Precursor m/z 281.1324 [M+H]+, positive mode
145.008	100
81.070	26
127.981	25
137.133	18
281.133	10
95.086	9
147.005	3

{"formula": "C14H20N2O2S", "groups": "amide, thiazole", "smiles": "O=C(NC1CCCCC12CCCC2)c1csc(=O)[nH]1", "instrument": "Bruker timsTOF Pro 2", "collision_energy": "20 eV", "ccs": "165.7"}
